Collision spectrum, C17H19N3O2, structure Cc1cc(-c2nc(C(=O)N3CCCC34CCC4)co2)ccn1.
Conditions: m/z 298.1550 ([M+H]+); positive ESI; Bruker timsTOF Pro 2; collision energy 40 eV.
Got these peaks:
92.050	10
93.058	100
94.065	39
119.061	17
120.045	11
121.053	16
121.076	58
149.072	17
150.078	16
177.067	22
214.134	52
215.082	22
242.129	82
252.114	15
270.124	43
298.155	54
